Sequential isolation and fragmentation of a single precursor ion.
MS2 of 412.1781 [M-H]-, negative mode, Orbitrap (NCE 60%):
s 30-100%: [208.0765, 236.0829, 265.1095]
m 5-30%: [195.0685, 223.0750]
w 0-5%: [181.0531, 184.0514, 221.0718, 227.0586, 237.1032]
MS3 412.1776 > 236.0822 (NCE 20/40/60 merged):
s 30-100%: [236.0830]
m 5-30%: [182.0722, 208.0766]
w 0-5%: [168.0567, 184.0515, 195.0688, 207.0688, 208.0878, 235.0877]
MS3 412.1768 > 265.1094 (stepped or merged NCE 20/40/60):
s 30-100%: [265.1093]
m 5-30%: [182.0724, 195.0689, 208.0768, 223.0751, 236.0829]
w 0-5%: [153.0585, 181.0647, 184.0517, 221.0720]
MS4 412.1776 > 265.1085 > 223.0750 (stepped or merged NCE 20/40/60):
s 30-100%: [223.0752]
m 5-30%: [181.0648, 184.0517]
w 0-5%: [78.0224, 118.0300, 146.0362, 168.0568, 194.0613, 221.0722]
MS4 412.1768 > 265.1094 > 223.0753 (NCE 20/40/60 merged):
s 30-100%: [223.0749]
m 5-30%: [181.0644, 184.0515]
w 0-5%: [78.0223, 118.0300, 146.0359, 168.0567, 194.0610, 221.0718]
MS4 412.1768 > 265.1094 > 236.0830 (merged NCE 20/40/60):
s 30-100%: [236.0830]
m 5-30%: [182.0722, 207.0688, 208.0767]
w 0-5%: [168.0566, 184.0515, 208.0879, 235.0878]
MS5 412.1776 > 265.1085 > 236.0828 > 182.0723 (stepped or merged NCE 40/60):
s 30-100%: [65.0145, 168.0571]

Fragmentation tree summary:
C24H22N5O2- -(C10H12N2O)-> C14H10N3O-
C24H22N5O2- -(C9H9NO)-> C15H13N4O- -(C2H4N)-> C13H9N3O-
C24H22N5O2- -(C9H9NO)-> C15H13N4O- -(C2H4N)-> C13H9N3O-
C24H22N5O2- -(C9H9NO)-> C15H13N4O- -(CH3N)-> C14H10N3O- -(C3H2O)-> C11H8N3-
Formula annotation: C24H23N5O2. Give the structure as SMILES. CCc1cccc(NC(=O)N2CCc3nc4cc(-c5ccccc5)[nH]n4c(=O)c3C2)c1. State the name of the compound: N-(3-ethylphenyl)-9-oxo-2-phenyl-1,5,6,9-tetrahydropyrazolo[1,5-a]pyrido[4,3-d]pyrimidine-7(8H)-carboxamide.
